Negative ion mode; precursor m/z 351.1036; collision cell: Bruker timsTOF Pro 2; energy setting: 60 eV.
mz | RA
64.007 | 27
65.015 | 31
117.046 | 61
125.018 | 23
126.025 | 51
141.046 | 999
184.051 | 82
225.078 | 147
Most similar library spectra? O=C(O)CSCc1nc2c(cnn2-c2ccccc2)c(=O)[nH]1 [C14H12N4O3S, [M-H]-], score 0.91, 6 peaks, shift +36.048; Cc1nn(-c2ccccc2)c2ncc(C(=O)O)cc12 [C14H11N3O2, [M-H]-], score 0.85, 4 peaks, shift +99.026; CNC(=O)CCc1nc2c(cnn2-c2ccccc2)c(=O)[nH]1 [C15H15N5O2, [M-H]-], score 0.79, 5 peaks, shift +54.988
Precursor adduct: [M-H]-
Monoisotopic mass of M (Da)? 352.1106
Molecular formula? C17H16N6OS
Write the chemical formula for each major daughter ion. 225.078 C12H9N4O-, 126.025 C5H6N2S-
Predicted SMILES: Cc1nc(SCc2nc3c(cnn3-c3ccccc3)c(=O)[nH]2)[nH]c1C
